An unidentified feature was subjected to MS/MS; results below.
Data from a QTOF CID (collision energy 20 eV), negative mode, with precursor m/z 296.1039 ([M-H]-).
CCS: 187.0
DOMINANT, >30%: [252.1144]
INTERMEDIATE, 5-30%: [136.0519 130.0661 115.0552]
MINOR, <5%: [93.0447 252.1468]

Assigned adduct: [M-H]-. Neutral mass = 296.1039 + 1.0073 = 297.1112 Da.
Only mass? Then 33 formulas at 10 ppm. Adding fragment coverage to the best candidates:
C16H15N3O3 -0.6 ppm, 99%
C10H16N7O2P +2.9 ppm, 99%
C13H16FN3O4 -4.4 ppm, 99%
C9H12FN9O2 +4.6 ppm, 99%
C14H20NO4P -6.1 ppm, 99%
Candidate C16H15N3O3 preferred (-0.6 ppm, RDBE 11); candidates such as C10H16N7O2P achieve the same coverage only with more heteroatom kinds.
Given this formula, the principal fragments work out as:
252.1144 C15H14N3O-, loss of carbon dioxide (CO2)
136.0519 C6H6N3O-, loss of C10H8O2
130.0661 C9H8N-, loss of C7H6N2O3
115.0552 C9H7-, loss of C7H7N3O3
93.0447 C5H5N2-, loss of C11H9NO3
Substructures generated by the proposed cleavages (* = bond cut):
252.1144 *C1CC(NC(=O)c2cnc(C)cn2)c2ccccc21
136.0519 *NC(=O)c1cnc(C)cn1
130.0661 *NC1CC(*)c2ccccc21
115.0552 *C1CC(*)c2ccccc21
Thus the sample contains 3-(5-methylpyrazine-2-amido)-2,3-dihydro-1H-indene-1-carboxylic acid (C16H15N3O3), drawn as Cc1cnc(C(=O)NC2CC(C(=O)O)c3ccccc32)cn1.
